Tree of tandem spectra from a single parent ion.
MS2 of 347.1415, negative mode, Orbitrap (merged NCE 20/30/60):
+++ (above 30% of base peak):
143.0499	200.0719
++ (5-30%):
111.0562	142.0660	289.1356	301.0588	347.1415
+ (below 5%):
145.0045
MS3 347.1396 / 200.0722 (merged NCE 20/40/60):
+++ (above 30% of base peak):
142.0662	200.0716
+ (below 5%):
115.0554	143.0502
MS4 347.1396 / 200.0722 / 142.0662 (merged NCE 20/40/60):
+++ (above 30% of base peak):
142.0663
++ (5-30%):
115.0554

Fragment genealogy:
C21H19N2O3-, minus C9H9NO gives C12H10NO2-, minus C2H2O2 gives C10H8N-
Adduct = [M-H]-
Formula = C21H20N2O3
Smiles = CCOc1cccc(C=NNC(=O)COc2ccc3ccccc3c2)c1
Name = N'-(3-ethoxybenzylidene)-2-(2-naphthyloxy)acetohydrazide
